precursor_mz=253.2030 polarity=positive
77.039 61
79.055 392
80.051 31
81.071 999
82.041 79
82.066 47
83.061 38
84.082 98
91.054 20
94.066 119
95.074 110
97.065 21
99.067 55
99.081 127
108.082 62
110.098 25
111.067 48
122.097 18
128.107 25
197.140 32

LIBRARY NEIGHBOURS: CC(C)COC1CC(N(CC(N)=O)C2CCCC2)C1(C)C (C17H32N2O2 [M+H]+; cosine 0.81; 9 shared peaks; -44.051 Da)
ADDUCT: [M+H]+
FORMULA: C13H24N4O
GROUPS: secondary amine
SMILES: CC(C)(C)n1cc(CNC2CCCOCC2)nn1
NAME: N-[(1-tert-butyl-1H-1,2,3-triazol-4-yl)methyl]oxepan-4-amine
INSTRUMENT: Bruker timsTOF Pro 2
COLLISION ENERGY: 40 eV
CCS: 166.0
